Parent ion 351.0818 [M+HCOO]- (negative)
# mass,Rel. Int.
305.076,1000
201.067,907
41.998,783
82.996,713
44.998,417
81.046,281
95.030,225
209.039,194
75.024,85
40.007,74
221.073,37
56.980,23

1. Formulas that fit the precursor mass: C14H17ClF2O3 (+0.6 ppm), C15H15FN2O2S (-0.8 ppm), C13H17F2O4P (+1.1 ppm), C10H16ClFN6S (+2.0 ppm), C17H16ClFO2 (+4.3 ppm); 30 CHNOPSFCl formulas within 5 ppm
2. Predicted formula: C15H15FN2O2S
3. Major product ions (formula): 305.076 C15H14FN2O2S-; 201.067 C11H9N2O2-; 82.996 C4H3S-; 81.046 C4H5N2-; 41.998 CNO-
4. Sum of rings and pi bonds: 9
5. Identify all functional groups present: amide; benzene ring; thiophene; aryl fluoride
6. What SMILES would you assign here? O=C(NCCCNC(=O)c1ccccc1F)c1cccs1
7. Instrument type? Orbitrap ID-X, MSn scans merged into one pseudo-MS2
8. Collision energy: merged NCE 15/20/40/60
